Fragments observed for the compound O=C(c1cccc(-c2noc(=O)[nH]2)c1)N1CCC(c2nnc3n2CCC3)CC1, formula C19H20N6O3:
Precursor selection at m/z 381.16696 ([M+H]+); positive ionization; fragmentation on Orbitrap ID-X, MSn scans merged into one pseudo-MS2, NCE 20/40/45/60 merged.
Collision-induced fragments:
#m/e|relative abundance|annotation
63.02282|0.27|C5H3+
75.02281|0.26|C6H3+
90.03368|0.74|C6H4N+
110.07113|0.26|C5H8N3+
135.05509|0.33|C7H7N2O+
145.03943|0.46|C8H5N2O+
189.02935|1.00|C9H5N2O3+
381.16639|0.41|C19H21N6O3+
